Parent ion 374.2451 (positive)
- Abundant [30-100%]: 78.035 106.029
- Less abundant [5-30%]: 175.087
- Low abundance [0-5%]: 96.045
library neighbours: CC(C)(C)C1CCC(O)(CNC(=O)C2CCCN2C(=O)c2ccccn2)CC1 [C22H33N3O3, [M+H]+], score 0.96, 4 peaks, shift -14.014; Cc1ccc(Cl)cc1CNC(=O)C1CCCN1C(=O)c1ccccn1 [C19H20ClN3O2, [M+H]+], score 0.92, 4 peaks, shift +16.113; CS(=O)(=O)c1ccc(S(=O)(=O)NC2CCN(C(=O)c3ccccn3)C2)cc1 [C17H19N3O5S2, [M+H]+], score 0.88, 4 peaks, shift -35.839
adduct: [M+H]+
formula: C21H31N3O3
smiles: CCCOC1(CNC(=O)C2CCCN2C(=O)c2ccccn2)CCCCC1
instrument: Bruker timsTOF Pro 2
collision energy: 60 eV
ccs: 194.2
